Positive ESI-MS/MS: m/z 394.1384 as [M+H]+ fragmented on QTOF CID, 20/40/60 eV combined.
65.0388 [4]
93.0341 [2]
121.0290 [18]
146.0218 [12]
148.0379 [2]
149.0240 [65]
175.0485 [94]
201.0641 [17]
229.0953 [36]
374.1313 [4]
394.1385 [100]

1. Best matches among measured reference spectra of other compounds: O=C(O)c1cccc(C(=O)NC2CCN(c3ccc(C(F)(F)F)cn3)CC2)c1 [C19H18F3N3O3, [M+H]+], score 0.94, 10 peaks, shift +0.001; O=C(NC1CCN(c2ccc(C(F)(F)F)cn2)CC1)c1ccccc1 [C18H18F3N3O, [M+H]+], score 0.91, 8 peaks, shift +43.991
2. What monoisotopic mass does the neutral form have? 393.1300
3. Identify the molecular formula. C19H18F3N3O3
4. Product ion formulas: 229.0953 C11H12F3N2+; 175.0485 C7H6F3N2+; 149.0240 C8H5O3+
5. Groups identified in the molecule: carboxylic acid; amide; benzene ring; pyridine; piperidine; trifluoromethyl
6. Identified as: 4-({1-[5-(trifluoromethyl)pyridin-2-yl]piperidin-4-yl}carbamoyl)benzoic acid
7. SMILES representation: O=C(O)c1ccc(C(=O)NC2CCN(c3ccc(C(F)(F)F)cn3)CC2)cc1
